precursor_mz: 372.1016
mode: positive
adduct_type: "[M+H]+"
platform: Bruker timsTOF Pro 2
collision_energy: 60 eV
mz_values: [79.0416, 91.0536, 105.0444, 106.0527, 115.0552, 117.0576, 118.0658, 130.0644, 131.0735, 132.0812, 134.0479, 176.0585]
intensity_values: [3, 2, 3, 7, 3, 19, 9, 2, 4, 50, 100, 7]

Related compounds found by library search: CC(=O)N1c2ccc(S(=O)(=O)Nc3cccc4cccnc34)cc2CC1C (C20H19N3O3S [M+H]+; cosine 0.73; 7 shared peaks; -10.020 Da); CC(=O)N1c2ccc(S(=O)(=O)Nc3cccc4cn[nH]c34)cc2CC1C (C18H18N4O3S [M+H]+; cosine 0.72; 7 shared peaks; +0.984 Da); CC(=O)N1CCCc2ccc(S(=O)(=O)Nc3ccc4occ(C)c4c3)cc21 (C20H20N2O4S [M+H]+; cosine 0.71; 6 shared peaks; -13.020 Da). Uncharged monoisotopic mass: 371.0940. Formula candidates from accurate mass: C18H17N3O4S (+0.9 ppm), C18H15ClFN5O (-1.6 ppm), C12H20Cl2F5N3 (-3.0 ppm), C10H16ClF2N7O4 (+6.2 ppm), C11H18FN3O10 (-8.9 ppm); 122 CHNOPSFCl formulas within 10 ppm. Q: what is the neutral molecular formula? C18H17N3O4S. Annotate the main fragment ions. 176.0585 C9H8N2O2+; 134.0479 C7H6N2O+; 132.0812 C9H10N+; 131.0735 C9H9N+; 118.0658 C8H8N+; 117.0576 C8H7N+; 115.0552 C9H7+; 106.0527 C6H6N2+. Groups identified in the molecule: lactam, aniline nitrogen, sulfonamide, benzene ring. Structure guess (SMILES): O=C1CC(=O)Nc2cc(S(=O)(=O)N3CCCc4ccccc43)ccc2N1. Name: 7-(1,2,3,4-tetrahydroquinoline-1-sulfonyl)-2,3,4,5-tetrahydro-1H-1,5-benzodiazepine-2,4-dione.
